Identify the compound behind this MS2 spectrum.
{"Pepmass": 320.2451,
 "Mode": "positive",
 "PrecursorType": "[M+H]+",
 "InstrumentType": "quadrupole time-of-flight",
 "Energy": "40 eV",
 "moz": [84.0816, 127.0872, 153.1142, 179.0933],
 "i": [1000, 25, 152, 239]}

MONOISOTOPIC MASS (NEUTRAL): 319.2372
Can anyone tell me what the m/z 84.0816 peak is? C5H10N+
Neutral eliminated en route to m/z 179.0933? C9H19N
Chemical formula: C17H29N5O
double_bond_equivalents: 6
Suggested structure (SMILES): CC(C)C1CCC(NC(=O)N2CCCC(n3cncn3)C2)CC1
